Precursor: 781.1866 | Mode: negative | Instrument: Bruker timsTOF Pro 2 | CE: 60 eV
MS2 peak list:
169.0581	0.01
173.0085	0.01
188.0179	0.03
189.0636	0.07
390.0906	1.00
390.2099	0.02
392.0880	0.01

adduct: [2M-H]-
precursor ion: C32H33F8N6O4S2-
fragments: 390.0906 C16H16F4N3O2S-
formula: C16H17F4N3O2S
smiles: Cc1cc(F)cc(S(=O)(=O)NCC2CCc3nc(C(F)(F)F)cn3C2)c1
